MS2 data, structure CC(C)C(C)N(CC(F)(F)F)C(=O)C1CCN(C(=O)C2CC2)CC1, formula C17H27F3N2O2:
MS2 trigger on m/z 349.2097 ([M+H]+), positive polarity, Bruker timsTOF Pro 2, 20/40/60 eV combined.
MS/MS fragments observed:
69.034:9[C4H5O+] 84.081:28[C5H10N+] 112.076:93[C6H10NO+] 152.108:15 180.103:47[C10H14NO2+] 211.106:11[C8H14F3N2O+] 281.184:25[C13H24F3N2O+] 349.211:100[C17H28F3N2O2+]
CCS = 174.9
